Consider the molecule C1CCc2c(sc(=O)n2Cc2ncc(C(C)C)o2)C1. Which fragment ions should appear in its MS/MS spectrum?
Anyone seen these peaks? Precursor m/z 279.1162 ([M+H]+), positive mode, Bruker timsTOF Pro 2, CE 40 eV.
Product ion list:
intermediate (5 to 30%):
81.0581, 79.0549, 110.0604, 80.0501, 77.0394, 156.0484, 68.0501
dominant (over 30%):
124.0761, 82.0659, 96.0812, 140.0533, 94.0657
